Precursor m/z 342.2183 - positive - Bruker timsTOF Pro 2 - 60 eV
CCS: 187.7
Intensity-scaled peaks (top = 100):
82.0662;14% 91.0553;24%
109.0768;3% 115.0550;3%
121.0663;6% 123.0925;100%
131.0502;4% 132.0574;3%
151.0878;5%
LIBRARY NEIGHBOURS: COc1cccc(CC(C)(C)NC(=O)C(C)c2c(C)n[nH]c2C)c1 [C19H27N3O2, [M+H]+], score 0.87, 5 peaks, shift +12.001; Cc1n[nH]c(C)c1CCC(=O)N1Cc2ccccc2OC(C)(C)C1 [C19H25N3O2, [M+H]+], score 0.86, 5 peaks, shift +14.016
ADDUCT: [M+H]+
FORMULA: C20H27N3O2
SMILES: COc1ccccc1C1(CNC(=O)Cc2c(C)nn(C)c2C)CCC1
